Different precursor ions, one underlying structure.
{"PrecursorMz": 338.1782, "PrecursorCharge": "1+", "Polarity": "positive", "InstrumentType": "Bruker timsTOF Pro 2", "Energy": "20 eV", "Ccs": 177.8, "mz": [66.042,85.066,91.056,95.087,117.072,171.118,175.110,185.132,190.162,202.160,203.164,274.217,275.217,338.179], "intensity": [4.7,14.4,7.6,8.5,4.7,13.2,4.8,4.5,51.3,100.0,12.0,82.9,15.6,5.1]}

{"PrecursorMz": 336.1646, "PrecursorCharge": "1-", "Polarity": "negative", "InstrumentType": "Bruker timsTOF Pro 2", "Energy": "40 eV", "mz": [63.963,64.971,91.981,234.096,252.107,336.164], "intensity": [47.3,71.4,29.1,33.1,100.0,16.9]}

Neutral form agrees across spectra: 337.1709 from 338.1782 as [M+H]+; 337.1719 from 336.1646 as [M-H]-.
Best-fit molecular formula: C18H27NO3S. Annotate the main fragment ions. from the [M-H]- precursor, 252.107 C13H18NO2S-, 234.096 C13H16NOS-, 91.981 CH2NO2S-, 64.971 HO2S-, 63.963 O2S-. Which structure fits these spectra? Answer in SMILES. O=S(=O)(NCC1CCC(c2ccccc2)CC1)C1CCOCC1.
